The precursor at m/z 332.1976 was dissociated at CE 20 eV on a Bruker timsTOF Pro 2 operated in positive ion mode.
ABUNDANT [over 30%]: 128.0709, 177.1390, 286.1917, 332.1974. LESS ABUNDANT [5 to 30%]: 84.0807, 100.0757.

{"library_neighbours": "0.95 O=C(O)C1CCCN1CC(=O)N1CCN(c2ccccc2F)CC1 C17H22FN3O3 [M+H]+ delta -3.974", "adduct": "[M+H]+", "candidate_formulas": "C18H25N3O3 (+2.2 ppm), C12H26N7O2P (+5.3 ppm), C13H25F4N3O2 (+6.1 ppm), C23H25NO (-9.9 ppm); 24 CHNOPSFCl formulas within 10 ppm", "formula": "C18H25N3O3", "neutral_losses": "CH2O2 (formic acid (or H2O + CO)) to 286.1917", "rdbe": "8", "groups": "carboxylic acid; amide; tertiary amine; aniline nitrogen; benzene ring; piperazine; pyrrolidine", "name": "1-{2-[4-(3-methylphenyl)piperazin-1-yl]-2-oxoethyl}pyrrolidine-2-carboxylic acid", "smiles": "Cc1cccc(N2CCN(C(=O)CN3CCCC3C(=O)O)CC2)c1"}
